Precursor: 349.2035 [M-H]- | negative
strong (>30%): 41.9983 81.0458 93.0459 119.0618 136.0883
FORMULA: C21H26N4O
PRECURSOR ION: C21H25N4O-
FRAGMENTS: 136.0883 C7H10N3-; 119.0618 C7H7N2-; 93.0459 C5H5N2-; 81.0458 C4H5N2-; 41.9983 CNO-
SMILES: O=C(NC1CCc2nc[nH]c2C1)NC1C2CCC1Cc1ccccc1C2
INSTRUMENT: Orbitrap ID-X
COLLISION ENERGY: NCE 60
